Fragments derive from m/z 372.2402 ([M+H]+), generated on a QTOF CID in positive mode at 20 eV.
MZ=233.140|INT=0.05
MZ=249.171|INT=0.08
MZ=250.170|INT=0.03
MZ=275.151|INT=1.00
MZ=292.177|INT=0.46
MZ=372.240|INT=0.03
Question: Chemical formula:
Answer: C20H29N5O2
Question: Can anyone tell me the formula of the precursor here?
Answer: C20H30N5O2+
Question: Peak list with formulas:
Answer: 292.177 C14H22N5O2+; 275.151 C14H19N4O2+; 249.171 C13H21N4O+; 233.140 C12H17N4O+
Question: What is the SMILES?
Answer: CC(=O)N(Cc1cncnc1)C1CCCN(C(=O)NC2C=CCCC2)CC1
